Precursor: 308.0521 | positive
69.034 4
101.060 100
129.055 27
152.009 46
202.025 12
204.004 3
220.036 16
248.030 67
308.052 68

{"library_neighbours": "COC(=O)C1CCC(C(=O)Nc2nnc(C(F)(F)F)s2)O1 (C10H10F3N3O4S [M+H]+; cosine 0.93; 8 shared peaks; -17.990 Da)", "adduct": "[M+H]+", "neutral_mass": "307.0438", "candidate_formulas": "C9H10FN3O8 (-1.2 ppm), C10H11F2N3O4S (+3.2 ppm), C13H8ClF2N5 (+3.9 ppm), C8H13F4N3OS2 (+3.9 ppm), C10H14ClF4NOS (+8.9 ppm); 71 CHNOPSFCl formulas within 10 ppm", "formula": "C10H11F2N3O4S", "precursor_ion": "C10H12F2N3O4S+", "fragments": "248.030 C8H8F2N3O2S+; 129.055 C6H9O3+; 101.060 C5H9O2+; 69.034 C4H5O+", "rdbe": "6", "smiles": "COC(=O)C1CCC(C(=O)Nc2nnc(C(F)F)s2)O1", "name": "methyl (2R,5S)-5-{[5-(difluoromethyl)-1,3,4-thiadiazol-2-yl]carbamoyl}oxolane-2-carboxylate", "instrument": "Bruker timsTOF Pro 2", "collision_energy": "20 eV", "ccs": "160.1"}
